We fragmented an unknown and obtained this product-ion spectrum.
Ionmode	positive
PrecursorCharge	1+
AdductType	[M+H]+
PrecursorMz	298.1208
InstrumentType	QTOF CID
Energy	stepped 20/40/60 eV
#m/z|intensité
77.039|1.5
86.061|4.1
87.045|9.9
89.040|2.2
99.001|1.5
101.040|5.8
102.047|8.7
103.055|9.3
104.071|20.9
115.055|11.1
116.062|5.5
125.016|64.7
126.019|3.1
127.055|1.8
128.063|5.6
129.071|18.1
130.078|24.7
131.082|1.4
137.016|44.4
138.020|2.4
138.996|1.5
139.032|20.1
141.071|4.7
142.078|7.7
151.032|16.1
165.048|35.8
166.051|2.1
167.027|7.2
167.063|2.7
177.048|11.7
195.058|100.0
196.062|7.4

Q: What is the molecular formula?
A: C15H20ClNO3
Q: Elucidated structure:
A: c1(C2(NCCCC(=O)O)CCOCC2)ccc(Cl)cc1
